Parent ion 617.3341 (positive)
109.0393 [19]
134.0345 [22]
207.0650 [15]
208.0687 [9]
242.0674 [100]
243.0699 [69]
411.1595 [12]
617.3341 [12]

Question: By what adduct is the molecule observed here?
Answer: [M+Na]+
Question: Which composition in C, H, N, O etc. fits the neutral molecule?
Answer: C31H43FN8O3
Question: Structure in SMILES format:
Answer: NCCOCCOCCNC(=O)Cc1ccc(Nc2nc(NCc3ccc(F)cc3)nc(NCC3CCCCC3)n2)cc1
Question: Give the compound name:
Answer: AP-III-a4
Question: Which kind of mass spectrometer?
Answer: Orbitrap ID-X
Question: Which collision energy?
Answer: merged NCE 20/45/60
